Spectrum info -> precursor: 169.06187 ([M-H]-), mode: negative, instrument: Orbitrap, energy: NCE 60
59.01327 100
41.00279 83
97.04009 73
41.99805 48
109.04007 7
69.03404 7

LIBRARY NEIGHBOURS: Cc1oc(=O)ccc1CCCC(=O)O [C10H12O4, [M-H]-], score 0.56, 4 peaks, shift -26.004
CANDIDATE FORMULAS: C7H10N2O3 (0.0 ppm), C5H12F2N2S (+1.3 ppm)
FORMULA: C7H10N2O3
FRAGMENTS: 97.04009 C4H5N2O-; 59.01327 C2H3O2-; 41.00279 C2HO-
DIAGNOSTIC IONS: 59.01327 = acetate or sugar cross-ring ion; 41.99805 = cyanate
SMILES: CC1=NNC(=O)C1CCC(=O)O
